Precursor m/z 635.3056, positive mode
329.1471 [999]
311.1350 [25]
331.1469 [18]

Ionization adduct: [2M+Na]+. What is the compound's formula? C16H22N2O4. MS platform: Bruker timsTOF Pro 2. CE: 60 eV. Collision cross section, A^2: 236.2.
